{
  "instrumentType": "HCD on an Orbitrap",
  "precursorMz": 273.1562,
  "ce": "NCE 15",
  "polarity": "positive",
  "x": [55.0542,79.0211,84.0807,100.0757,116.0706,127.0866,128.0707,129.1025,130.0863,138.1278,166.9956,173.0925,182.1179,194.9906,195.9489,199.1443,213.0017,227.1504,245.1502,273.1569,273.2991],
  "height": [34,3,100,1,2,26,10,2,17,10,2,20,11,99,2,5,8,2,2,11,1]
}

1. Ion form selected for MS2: [M+H]+
2. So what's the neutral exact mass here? 272.1485
3. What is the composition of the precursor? C11H21N4O4+
4. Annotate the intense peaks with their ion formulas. 127.0866 C6H11N2O+; 84.0807 C5H10N+; 55.0542 C4H7+
5. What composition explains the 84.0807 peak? C5H10N+
6. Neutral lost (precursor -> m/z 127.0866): C5H10N2O3
7. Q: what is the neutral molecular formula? C11H20N4O4
8. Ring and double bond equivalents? 4
9. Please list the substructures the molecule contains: carboxylic acid; primary amine; carbamate
10. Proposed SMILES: CC1(CCOC(=O)NCCCCC(N)C(=O)O)N=N1
